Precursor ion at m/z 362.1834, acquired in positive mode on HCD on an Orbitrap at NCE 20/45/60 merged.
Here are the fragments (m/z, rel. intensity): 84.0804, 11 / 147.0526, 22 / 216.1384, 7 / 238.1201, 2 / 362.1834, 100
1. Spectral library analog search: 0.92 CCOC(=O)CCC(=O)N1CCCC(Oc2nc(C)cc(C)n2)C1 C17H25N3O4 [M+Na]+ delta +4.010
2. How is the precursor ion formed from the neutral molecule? [M+Na]+
3. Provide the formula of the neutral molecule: C20H25N3O2
4. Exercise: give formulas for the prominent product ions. 216.1384 C14H18NO+; 147.0526 C6H8N2NaO+; 84.0804 C5H10N+
5. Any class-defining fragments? 84.0804 = tetrahydropyridinium (piperidine type)
6. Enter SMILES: Cc1cc(C)nc(OC2CCCN(C(=O)CCc3ccccc3)C2)n1
